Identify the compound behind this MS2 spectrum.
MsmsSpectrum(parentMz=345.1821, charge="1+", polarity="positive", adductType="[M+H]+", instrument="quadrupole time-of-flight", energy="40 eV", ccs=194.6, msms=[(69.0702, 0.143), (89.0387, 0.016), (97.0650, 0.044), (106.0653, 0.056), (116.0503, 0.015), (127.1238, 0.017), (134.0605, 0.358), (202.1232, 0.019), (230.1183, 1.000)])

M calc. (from [M+H]+): 345.1821 - 1.0073 = 344.1748 Da
Exam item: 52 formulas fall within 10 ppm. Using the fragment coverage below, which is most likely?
C16H25FN2O5 +0.2 ppm, 100%
C12H24N8O2S +1.5 ppm, 100%
C19H24N2O4 +3.5 ppm, 100%
Tie-break: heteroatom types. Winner C19H24N2O4 (+3.5 ppm, RDBE 9); runner-up C16H25FN2O5 needs more element kinds.
Can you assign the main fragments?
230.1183 C14H16NO2+, loss of C5H9NO2
134.0605 C8H8NO+, loss of C11H17NO3
106.0653 C7H8N+, loss of C12H17NO4
97.0650 C6H9O+, loss of C13H16N2O3
69.0702 C5H9+, loss of C14H16N2O4
Explained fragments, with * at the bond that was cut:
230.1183 *C(=O)c1ccc(CNC(=O)C2CCCC2)cc1
106.0653 *NCc1ccc(*)cc1
97.0650 *C(=O)C1CCCC1
69.0702 *C1CCCC1
The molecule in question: 1-{4-[(cyclopentylformamido)methyl]benzamido}cyclobutane-1-carboxylic acid (C19H24N2O4), SMILES O=C(NC1(C(=O)O)CCC1)c1ccc(CNC(=O)C2CCCC2)cc1.
